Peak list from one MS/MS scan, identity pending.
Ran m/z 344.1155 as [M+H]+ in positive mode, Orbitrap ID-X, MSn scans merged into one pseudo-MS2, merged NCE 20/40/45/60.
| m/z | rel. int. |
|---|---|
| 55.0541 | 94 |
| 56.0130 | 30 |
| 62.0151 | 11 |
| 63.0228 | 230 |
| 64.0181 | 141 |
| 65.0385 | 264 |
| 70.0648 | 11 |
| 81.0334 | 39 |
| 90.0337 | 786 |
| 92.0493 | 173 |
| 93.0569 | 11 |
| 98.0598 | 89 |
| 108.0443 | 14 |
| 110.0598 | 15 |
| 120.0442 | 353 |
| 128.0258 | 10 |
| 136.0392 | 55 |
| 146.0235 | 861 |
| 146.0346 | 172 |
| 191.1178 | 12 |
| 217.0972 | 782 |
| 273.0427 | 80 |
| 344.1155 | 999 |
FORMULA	C18H18ClN3O2
SMILES	O=C(Nc1ccc(C(=O)N2CCCC2)cc1)Nc1cccc(Cl)c1
